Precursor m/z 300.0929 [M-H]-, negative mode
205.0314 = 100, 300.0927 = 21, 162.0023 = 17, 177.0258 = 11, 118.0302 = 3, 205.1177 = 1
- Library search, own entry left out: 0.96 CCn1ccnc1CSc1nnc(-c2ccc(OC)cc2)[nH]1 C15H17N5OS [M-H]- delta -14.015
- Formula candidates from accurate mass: C14H15N5OS (+1.5 ppm), C10H20FNO6S (+2.1 ppm), C16H16ClN3O (+6.6 ppm); 36 CHNOPSFCl formulas within 10 ppm
- Molecular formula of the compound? C14H15N5OS
- Structural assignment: COc1ccc(-c2nnc(SCc3nccn3C)[nH]2)cc1
- Instrument: Bruker timsTOF Pro 2
- Which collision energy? 20 eV
- CCS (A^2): 174.8
